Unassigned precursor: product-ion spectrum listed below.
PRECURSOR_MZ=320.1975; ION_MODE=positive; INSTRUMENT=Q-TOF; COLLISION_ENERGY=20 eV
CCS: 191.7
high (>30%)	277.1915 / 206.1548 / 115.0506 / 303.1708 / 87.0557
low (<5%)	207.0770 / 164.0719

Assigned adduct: [M+H]+. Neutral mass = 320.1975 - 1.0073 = 319.1902 Da.
10 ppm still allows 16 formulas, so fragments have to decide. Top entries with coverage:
C17H25N3O3 +2.0 ppm, 100%
C12H26ClN7O +4.7 ppm, 81%
C11H26N7O2P +5.2 ppm, 99%
C10H22FN9O2 +6.8 ppm, 99%
Of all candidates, C17H25N3O3 explains the product ions best (+2.0 ppm, RDBE 7).
The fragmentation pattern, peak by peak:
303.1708 C17H23N2O3+, loss of ammonia (H3N)
277.1915 C16H25N2O2+, loss of isocyanic acid (CHNO)
207.0770 C10H11N2O3+, loss of C7H15N
206.1548 C13H20NO+, loss of C4H6N2O2
164.0719 C9H10NO2+, loss of C8H16N2O
115.0506 C4H7N2O2+, loss of C13H19NO
87.0557 C3H7N2O+, loss of C14H19NO2
Each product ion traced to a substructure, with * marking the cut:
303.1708 *C(=O)NC(C)C(=O)Nc1ccc(OCC2CCCCC2)cc1
277.1915 *NC(C)C(=O)Nc1ccc(OCC2CCCCC2)cc1
207.0770 *Oc1ccc(NC(=O)C(C)NC(*)=O)cc1
206.1548 *Nc1ccc(OCC2CCCCC2)cc1
The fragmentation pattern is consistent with CC(NC(N)=O)C(=O)Nc1ccc(OCC2CCCCC2)cc1, formula C17H25N3O3.
Mirror-image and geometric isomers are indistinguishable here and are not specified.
